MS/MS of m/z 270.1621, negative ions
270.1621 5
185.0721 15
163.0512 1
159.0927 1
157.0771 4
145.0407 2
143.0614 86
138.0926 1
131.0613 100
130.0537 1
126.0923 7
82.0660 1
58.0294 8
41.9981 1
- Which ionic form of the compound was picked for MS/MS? [M-H]-
- Formulas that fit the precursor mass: C13H22FN3O2 (-0.8 ppm), C8H23ClFN7 (+2.3 ppm), C14H26NO2P (-2.7 ppm), C16H21N3O (+3.4 ppm), C15H26ClNO (-3.4 ppm)
- Formula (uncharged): C16H21N3O
- What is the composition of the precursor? C16H20N3O-
- Propose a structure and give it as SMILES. O=C(CCCc1nc2ccccc2[nH]1)NC1CCCC1
- Instrument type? Orbitrap ID-X
- Which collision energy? NCE 45
